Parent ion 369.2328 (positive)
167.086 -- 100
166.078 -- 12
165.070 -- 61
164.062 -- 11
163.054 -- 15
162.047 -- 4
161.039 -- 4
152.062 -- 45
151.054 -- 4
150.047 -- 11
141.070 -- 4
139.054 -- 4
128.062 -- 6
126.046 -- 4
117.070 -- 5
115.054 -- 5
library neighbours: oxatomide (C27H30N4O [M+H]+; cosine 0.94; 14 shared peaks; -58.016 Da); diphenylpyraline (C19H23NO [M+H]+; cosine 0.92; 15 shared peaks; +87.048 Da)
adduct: [M+H]+
neutral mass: 368.2252
formula: C26H28N2
fragments: 167.086 C13H11+; 166.078 C13H10+; 165.070 C13H9+; 164.062 C13H8+; 163.054 C13H7+
class: Benzenoids > Benzene and substituted derivatives > Diphenylmethanes
smiles: C(=Cc1ccccc1)CN1CCN(C(c2ccccc2)c2ccccc2)CC1
name: cinnarizine
instrument: Orbitrap ID-X, MSn scans merged into one pseudo-MS2
collision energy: merged NCE 15/20/40/60
